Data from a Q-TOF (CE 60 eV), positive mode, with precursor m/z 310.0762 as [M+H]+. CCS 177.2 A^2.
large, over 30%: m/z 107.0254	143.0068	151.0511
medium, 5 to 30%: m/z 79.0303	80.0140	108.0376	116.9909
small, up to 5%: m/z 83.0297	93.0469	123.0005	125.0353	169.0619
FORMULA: C14H13ClFN3O2
GROUPS: amide, benzene ring, imidazole, aryl fluoride, aryl chloride
SMILES: N(Cc1ccc(F)c(Cl)c1)C(=O)c1cn2c(n1)COCC2
